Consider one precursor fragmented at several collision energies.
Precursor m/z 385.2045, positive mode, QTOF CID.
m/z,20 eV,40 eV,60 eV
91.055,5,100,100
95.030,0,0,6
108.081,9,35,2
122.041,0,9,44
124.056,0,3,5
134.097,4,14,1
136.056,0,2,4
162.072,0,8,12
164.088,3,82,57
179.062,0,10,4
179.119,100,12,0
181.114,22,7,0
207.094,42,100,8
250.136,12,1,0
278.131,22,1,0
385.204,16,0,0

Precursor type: [M+H]+. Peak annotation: 278.131 C14H17FN3O2+; 250.136 C13H17FN3O+; 207.094 C11H12FN2O+; 181.114 C10H14FN2+; 179.062 C9H8FN2O+; 164.088 C10H11FN+; 162.072 C10H9FN+; 122.041 C7H5FN+. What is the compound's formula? C21H25FN4O2. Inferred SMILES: CC(NC(=O)NC1CCN(c2ccccc2F)C1)C(=O)NCc1ccccc1.
